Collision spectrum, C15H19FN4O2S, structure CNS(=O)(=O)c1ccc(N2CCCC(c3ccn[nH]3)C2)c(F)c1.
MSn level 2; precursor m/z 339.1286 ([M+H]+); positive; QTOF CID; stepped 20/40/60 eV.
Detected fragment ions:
m/z 339.1292 / 100, 308.0873 / 18, 260.1203 / 24, 257.0767 / 11, 244.1255 / 45, 217.0451 / 12, 216.0950 / 8, 180.0825 / 8, 179.0754 / 11, 163.0796 / 8, 137.0644 / 29, 123.0490 / 7
CCS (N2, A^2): 177.9
